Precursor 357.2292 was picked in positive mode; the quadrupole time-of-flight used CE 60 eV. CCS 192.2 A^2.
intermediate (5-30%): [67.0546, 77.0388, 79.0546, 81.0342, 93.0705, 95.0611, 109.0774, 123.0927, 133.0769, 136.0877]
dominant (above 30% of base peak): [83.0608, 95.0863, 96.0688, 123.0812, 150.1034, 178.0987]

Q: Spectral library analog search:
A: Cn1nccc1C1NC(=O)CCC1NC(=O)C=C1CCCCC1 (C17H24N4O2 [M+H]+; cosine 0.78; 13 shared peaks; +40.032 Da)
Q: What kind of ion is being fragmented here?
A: [M+H]+
Q: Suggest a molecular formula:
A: C20H28N4O2
Q: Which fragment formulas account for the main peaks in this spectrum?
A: 150.1034 C8H12N3+, 123.0812 C8H11O+, 95.0863 C7H11+
Q: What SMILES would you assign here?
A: Cn1ccnc1C1C(NC(=O)C=C2CCCCC2)CCC(=O)N1C1CC1
